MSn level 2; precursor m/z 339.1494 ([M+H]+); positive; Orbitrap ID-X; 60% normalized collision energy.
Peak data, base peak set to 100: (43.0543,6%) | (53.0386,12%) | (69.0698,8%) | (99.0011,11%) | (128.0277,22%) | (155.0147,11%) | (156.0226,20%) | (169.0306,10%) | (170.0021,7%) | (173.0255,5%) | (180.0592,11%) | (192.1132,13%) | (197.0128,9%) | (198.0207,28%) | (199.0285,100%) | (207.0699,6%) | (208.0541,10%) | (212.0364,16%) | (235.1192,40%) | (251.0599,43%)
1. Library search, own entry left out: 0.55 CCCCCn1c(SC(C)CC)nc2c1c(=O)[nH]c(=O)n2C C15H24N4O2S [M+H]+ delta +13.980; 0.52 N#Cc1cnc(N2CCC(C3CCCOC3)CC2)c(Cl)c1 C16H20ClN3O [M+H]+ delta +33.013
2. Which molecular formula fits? C15H22N4O3S
3. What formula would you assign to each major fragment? 251.0599 C10H11N4O2S+; 235.1192 C11H15N4O2+; 199.0285 C6H7N4O2S+
4. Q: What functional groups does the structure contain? ketone; thioether; imidazole; pyrimidine
5. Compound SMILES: CC(=O)C(C)Sc1nc2c(c(=O)[nH]c(=O)n2C)n1CCC(C)C
